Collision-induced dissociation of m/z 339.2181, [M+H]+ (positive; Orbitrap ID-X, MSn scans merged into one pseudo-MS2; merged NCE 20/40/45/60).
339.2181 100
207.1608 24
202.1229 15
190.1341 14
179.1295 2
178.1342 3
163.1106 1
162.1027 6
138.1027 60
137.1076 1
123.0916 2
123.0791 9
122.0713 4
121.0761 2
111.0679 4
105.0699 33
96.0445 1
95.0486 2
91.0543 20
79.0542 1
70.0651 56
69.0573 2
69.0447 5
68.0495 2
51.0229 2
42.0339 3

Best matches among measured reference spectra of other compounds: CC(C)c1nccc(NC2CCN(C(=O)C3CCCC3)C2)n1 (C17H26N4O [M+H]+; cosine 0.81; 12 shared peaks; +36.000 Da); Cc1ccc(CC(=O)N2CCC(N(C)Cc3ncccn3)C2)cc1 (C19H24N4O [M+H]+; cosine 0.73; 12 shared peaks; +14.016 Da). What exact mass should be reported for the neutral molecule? 338.2107. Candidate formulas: C20H26N4O (+0.5 ppm), C15H26F4N4 (+4.3 ppm), C18H31N2O2P (-4.4 ppm), C10H27FN10S (-4.9 ppm); 13 CHNOPSFCl formulas within 5 ppm. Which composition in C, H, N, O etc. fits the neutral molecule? C20H26N4O. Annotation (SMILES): c1(NC2CCN(C(=O)CCc3ccccc3)C2)ccnc(C(C)C)n1.
